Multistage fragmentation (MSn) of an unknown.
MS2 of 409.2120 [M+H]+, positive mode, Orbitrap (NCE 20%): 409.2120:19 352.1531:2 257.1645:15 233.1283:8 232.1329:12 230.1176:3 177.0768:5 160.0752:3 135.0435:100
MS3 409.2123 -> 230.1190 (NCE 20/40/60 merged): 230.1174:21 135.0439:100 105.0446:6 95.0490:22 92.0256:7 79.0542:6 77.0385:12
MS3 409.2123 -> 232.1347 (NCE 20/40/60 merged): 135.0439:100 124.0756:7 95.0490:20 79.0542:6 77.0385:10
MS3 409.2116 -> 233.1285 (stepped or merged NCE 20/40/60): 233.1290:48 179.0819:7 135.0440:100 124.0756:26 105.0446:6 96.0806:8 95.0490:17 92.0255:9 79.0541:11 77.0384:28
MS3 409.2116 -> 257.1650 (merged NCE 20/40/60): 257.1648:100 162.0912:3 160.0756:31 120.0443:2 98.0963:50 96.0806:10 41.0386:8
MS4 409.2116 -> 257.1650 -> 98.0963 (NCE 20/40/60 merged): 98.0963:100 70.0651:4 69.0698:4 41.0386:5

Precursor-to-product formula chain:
C24H29N2O4+ -(C10H13NO2)-> C14H16NO2+
C24H29N2O4+ -(C10H11NO2)-> C14H18NO2+
C24H29N2O4+ -(C11H12O2)-> C13H17N2O2+
C24H29N2O4+ -(C8H8O3)-> C16H21N2O+ -(C10H9NO)-> C6H12N+
Formula: C24H28N2O4
Smiles: COc1ccccc1C(=O)N1CCC(COc2ccccc2C(=O)NC2CC2)CC1
